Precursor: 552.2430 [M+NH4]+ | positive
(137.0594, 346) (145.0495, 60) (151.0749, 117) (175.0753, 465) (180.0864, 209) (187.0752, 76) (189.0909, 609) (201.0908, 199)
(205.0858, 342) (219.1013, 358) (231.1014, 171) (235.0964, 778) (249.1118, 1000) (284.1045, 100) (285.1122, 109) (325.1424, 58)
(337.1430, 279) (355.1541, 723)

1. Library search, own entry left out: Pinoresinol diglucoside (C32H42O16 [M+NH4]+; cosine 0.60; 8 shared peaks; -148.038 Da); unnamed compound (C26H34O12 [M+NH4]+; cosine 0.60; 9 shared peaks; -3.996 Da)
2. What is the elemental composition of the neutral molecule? C27H34O11
3. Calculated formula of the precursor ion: C27H38NO11+
4. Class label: Lignan glycosides
5. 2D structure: COc1ccc(C2OCC3C(c4ccc(OC5OC(CO)C(O)C(O)C5O)c(OC)c4)OCC23)cc1OC
6. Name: Phillyrin
7. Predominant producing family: Oleaceae
8. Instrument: Orbitrap ID-X
9. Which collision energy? NCE 15%
